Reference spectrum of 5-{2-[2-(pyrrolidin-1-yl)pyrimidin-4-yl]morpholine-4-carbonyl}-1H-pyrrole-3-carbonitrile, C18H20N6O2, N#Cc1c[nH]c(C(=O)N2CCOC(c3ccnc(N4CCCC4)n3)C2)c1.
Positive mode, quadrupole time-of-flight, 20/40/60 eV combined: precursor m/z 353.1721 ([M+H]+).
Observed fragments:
MAJOR [> 30 %] at m/z 235.1559 [C12H19N4O+],353.1726 [C18H21N6O2+].
MODERATE [5–30 %] at m/z 150.1030 [C8H12N3+],162.0669 [C8H8N3O+],162.1028 [C9H12N3+],164.1187 [C9H14N3+],178.0979 [C9H12N3O+],179.1049,180.1136 [C9H14N3O+],192.1134 [C10H14N3O+].
